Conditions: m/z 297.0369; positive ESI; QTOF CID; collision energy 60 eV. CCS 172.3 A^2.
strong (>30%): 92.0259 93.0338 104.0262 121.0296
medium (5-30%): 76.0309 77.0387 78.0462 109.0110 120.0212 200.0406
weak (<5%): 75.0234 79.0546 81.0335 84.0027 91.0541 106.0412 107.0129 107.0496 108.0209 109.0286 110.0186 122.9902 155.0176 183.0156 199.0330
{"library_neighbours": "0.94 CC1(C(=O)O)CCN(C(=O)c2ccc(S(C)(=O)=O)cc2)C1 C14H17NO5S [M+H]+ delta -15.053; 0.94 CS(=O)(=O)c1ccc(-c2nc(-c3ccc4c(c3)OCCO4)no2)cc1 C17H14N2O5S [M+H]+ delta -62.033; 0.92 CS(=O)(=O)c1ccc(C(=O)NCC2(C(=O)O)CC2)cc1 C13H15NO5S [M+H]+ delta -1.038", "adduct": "[M+H]+", "neutral_mass": "296.0289", "formula": "C12H12N2O3S2", "precursor_ion": "C12H13N2O3S2+", "fragments": "109.0110 C6H5S+, 104.0262 C7H4O+, 78.0462 C6H6+, 77.0387 C6H5+, 76.0309 C6H4+", "groups": "amide; sulfone; benzene ring; thiazole", "smiles": "O=S(C)(=O)c1ccc(C(=O)Nc2nc(C)cs2)cc1"}
